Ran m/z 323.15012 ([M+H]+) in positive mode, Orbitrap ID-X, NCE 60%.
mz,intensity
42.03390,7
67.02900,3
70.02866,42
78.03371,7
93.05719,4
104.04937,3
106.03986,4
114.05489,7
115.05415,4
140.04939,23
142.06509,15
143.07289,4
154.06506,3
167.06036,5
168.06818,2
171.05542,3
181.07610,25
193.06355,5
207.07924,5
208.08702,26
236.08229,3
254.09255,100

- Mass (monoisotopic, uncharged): 322.1430
- Fragment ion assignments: 208.08702 C13H10N3+, 114.05489 C5H8NO2+, 78.03371 C5H4N+, 70.02866 C3H4NO+, 42.03390 C2H4N+
- Precursor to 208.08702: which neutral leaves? C5H9NO2
- Molecular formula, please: C18H18N4O2
- What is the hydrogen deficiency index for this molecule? 12
- Tentative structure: O1CCN(C(=O)c2cc3nc(-c4ccccc4)cc(C)n3n2)CC1
